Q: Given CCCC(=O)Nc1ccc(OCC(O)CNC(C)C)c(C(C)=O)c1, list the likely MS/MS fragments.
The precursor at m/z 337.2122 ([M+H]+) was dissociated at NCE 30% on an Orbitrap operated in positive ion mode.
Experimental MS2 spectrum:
INTENSE, >30%:
72.0807 [C4H10N+] 116.1069 [C6H14NO+]
MODERATE, 5-30%:
56.0494 [C3H6N+] 74.0599 [C3H8NO+] 98.0963 [C6H12N+] 218.1177 [C13H16NO2+] 260.1281 [C15H18NO3+] 319.2018 [C18H27N2O3+] 337.2123 [C18H29N2O4+]
FAINT, <5%:
222.1131 [C12H16NO3+]
